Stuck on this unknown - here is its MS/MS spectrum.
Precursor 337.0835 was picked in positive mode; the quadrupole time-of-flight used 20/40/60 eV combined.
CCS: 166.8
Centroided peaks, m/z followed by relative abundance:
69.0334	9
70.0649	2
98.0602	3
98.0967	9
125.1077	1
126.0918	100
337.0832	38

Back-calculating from [M+H]+, 337.0835 - 1.0073 yields a neutral mass of 336.0762 Da.
105 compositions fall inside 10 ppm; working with C13H15F3N2O3S (+2.0 ppm; RDBE 6).
Assigned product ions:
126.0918 C7H12NO+, loss of C6H4F3NO2S
98.0967 C6H12N+, loss of C7H4F3NO3S
69.0334 C4H5O+, loss of C9H11F3N2O2S
Annotated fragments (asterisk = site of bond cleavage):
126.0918 *C(C)CN1CCCC1=O
69.0334 *CCCC(*)=O
The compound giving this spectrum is 2,4,5-trifluoro-N-[1-(2-oxopyrrolidin-1-yl)propan-2-yl]benzene-1-sulfonamide, C13H15F3N2O3S, SMILES CC(CN1CCCC1=O)NS(=O)(=O)c1cc(F)c(F)cc1F.
Chiral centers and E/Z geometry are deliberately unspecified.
